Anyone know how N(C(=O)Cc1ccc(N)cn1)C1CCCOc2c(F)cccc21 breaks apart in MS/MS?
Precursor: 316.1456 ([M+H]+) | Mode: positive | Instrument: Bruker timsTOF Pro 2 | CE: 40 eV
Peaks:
peak 107.0608 / 100 C6H7N2+, peak 165.0717 / 80 C10H10FO+, peak 117.0702 / 38 C9H9+, peak 145.0654 / 37, peak 109.0450 / 29 C7H6F+, peak 125.0408 / 25 C7H6FO+, peak 115.0549 / 12, peak 150.0482 / 8, peak 137.0764 / 6 C9H10F+, peak 80.0495 / 6 C5H6N+, peak 135.0556 / 6 C7H7N2O+, peak 127.0540 / 5 C10H7+, peak 163.0581 / 4, peak 152.0826 / 2
CCS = 179.5
